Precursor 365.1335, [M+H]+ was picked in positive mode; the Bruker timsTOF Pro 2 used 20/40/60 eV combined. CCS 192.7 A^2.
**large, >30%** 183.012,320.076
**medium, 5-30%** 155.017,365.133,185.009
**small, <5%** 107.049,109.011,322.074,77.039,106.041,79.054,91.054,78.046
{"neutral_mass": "364.1257", "precursor_ion": "C18H22FN2O3S+", "neutral_losses": "C2H7N (dimethylamine or ethylamine) to 320.076", "formula": "C18H21FN2O3S", "smiles": "CN(C)C(CNC(=O)c1cccc(S(C)(=O)=O)c1)c1cccc(F)c1"}
